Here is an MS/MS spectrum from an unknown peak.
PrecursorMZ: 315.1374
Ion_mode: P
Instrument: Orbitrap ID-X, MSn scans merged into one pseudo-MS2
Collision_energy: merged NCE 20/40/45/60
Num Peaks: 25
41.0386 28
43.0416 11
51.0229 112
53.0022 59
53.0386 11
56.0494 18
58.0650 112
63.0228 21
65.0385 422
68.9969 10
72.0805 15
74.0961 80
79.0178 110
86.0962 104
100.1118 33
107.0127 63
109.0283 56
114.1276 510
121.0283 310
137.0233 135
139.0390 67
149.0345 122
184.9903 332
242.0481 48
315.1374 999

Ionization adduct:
[M+H]+
Which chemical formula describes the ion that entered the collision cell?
C14H23N2O4S+
m/z 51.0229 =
C4H3+
Best-fit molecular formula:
C14H22N2O4S
Ring/double-bond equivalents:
5
Suggested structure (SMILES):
CCN(CC)C(C)CNS(=O)(=O)c1ccc2c(c1)OCO2
